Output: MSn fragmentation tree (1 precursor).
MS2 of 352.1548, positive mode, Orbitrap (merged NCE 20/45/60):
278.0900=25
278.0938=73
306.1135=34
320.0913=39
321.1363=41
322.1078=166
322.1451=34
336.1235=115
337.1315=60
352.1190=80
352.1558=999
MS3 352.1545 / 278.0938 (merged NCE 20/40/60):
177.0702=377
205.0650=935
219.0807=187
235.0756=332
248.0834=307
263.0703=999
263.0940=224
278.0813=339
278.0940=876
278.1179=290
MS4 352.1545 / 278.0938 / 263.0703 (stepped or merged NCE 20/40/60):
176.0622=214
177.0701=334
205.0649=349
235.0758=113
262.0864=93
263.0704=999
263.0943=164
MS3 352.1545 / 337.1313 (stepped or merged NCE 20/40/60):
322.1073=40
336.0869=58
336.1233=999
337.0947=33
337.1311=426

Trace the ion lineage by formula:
C21H22NO4+, minus C3H8NO gives C18H14O3+, minus CH3 gives C17H11O3+
C21H22NO4+, minus CH3 gives C20H19NO4+
Adduct: [M+H-H2O]+
Formula: C21H23NO5
Class: Organoheterocyclic compounds > Benzazepines
Np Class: Alkaloids; Tyrosine alkaloids; Isoquinoline alkaloids
Smiles: COc1cc2c(cc1O)C1(OC)Cc3ccc4c(c3C1N(C)CC2)OCO4
Name: Fumaritridine
